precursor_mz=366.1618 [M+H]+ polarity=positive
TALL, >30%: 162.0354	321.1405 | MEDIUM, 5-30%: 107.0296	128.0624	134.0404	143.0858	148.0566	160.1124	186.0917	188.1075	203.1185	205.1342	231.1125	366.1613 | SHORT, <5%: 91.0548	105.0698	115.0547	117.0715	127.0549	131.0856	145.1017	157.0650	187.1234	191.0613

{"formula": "C21H20FN3O2", "fragments": "321.1405 C20H18FN2O+; 162.0354 C9H5FNO+; 160.1124 C11H14N+", "smiles": "NC(=O)C1(c2ccccc2)CCN(C(=O)c2cc3cc(F)ccc3[nH]2)CC1", "instrument": "Bruker timsTOF Pro 2", "collision_energy": "stepped 20/40/60 eV", "ccs": "186.5"}
